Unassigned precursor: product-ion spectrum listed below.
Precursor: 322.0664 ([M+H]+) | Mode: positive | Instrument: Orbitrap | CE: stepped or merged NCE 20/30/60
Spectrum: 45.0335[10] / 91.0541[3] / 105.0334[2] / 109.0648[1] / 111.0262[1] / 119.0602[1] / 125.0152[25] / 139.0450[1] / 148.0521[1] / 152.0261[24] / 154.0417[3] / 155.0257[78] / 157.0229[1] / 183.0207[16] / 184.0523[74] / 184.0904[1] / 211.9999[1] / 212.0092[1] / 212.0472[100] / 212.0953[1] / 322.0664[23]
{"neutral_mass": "321.0590", "formula": "C16H16ClNO2S", "groups": "ester; methoxy; tertiary amine; benzene ring; thiophene; aryl chloride", "smiles": "C1c2sccc2CCN1C(C(=O)OC)c1ccccc1Cl"}
